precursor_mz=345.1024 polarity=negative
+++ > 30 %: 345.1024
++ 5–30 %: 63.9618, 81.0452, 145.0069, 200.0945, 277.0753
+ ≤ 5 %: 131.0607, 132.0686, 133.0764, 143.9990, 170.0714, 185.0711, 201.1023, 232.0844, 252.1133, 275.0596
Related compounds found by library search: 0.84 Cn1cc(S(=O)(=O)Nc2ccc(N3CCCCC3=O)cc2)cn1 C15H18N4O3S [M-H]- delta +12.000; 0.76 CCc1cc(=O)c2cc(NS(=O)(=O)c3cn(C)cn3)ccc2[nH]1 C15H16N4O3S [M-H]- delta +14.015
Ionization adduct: [M-H]-
Provide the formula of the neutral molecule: C16H18N4O3S
Structure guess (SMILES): Cn1cc(S(=O)(=O)Nc2ccc3c(c2)N(C(=O)C2CC2)CC3)cn1
Which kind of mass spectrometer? Orbitrap ID-X
Energy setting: merged NCE 20/45/60
